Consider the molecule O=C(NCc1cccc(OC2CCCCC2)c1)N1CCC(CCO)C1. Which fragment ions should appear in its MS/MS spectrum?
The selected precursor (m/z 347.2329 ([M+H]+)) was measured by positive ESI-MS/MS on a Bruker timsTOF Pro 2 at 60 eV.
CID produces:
W ≤ 5 % | 96.0806 [C6H10N+]
M 5–30 % | 69.0699 [C5H9+] 79.0544 [C6H7+] 81.0700 [C6H9+] 98.0969 [C6H12N+] 99.0809 [C6H11O+] 116.1076 [C6H14NO+]
S > 30 % | 77.0386 [C6H5+] 107.0497 [C7H7O+]
